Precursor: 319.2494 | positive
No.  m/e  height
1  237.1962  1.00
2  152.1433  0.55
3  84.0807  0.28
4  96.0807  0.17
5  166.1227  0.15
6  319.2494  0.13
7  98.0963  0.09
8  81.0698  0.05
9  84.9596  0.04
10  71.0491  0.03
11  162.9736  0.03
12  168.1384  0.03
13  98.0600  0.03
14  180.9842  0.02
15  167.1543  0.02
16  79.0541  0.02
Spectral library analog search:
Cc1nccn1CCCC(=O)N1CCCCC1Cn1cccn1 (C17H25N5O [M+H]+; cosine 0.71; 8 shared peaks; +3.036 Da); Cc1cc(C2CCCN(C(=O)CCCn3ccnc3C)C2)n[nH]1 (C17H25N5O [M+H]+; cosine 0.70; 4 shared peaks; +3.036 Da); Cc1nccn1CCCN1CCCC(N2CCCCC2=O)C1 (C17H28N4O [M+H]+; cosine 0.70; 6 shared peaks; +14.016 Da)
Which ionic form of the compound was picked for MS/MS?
[M+H]+
Calculate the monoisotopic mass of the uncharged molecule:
318.2420
Anyone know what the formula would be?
C18H30N4O
Major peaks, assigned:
237.1962 C14H25N2O+; 152.1433 C10H18N+; 84.0807 C5H10N+
Telltale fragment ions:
84.0807 = tetrahydropyridinium (piperidine type)
Report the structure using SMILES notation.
Cc1nccn1CCCC(=O)N1CCC(CN2CCCC2)CC1
Which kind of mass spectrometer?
Orbitrap ID-X
Collision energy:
NCE 20/30/60 merged
